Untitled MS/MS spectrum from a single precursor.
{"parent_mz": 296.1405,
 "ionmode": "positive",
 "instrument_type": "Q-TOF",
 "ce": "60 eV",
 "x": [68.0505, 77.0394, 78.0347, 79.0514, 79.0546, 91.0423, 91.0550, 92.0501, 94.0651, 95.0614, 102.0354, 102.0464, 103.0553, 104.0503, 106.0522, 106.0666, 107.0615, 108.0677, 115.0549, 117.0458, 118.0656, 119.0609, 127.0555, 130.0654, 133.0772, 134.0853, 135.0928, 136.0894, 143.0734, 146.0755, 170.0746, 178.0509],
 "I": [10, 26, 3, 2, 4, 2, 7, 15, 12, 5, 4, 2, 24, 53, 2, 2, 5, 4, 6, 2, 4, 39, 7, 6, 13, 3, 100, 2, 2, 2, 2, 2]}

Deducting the [M+H]+ adduct from the precursor gives 296.1405 - 1.0073 = 295.1332 Da.
Taking C17H17N3O2 from the 23 candidates at 10 ppm (+3.9 ppm error, RDBE 11).
Fragments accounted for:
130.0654 C9H8N+, loss of C8H10N2O2
119.0609 C7H7N2+, loss of C10H11NO2
115.0549 C9H7+, loss of C8H11N3O2
108.0677 C6H8N2+, loss of C11H10NO2
107.0615 C6H7N2+, loss of C11H11NO2
104.0503 C7H6N+, loss of C10H12N2O2
103.0553 C8H7+, loss of C9H11N3O2
91.0550 C7H7+, loss of C10H11N3O2
77.0394 C6H5+, loss of C11H13N3O2; phenyl
Everything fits O=C(NC1(c2ccccc2)COC1)c1ccnc(C2CC2)n1, a C17H17N3O2 molecule.
Some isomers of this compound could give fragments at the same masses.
